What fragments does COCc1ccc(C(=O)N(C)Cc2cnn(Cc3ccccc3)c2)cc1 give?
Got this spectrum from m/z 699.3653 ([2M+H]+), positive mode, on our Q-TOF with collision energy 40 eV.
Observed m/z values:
350.1870[100] [C21H24N3O2+] 318.1609[67] [C20H20N3O+] 149.0607[54] [C9H9O2+] 171.0921[45] [C11H11N2+] 91.0543[15] [C7H7+] 192.1008[9] [C11H14NO2+] 320.1664[5] 132.0810[4] [C9H10N+]
